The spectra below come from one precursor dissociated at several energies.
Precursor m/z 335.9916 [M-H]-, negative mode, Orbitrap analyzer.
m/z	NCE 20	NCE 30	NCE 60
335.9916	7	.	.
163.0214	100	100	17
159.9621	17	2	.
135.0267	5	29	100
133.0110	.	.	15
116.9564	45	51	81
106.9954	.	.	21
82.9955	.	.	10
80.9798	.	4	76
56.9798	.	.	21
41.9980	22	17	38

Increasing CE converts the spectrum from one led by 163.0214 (C9H7OS-) to one led by 135.0267 (C8H7S-).
Determine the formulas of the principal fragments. 163.0214 C9H7OS-, 159.9621 C5H3ClNOS-, 135.0267 C8H7S-, 133.0110 C8H5S-, 116.9564 C4H2ClS-, 106.9954 C6H3S-, 82.9955 C4H3S-, 80.9798 C4HS-. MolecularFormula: C15H12ClNO2S2. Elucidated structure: O=C(NCC(c1ccco1)c1cccs1)c1ccc(Cl)s1.
